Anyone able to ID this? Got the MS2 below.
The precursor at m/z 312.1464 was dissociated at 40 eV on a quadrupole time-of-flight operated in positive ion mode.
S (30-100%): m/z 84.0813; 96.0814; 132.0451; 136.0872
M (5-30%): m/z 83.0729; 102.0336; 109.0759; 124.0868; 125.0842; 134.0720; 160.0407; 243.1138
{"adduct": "[M+H]+", "formula": "C16H17N5O2", "smiles": "N#Cc1ccccc1OCC(=O)N1CCCCC1c1nc[nH]n1"}
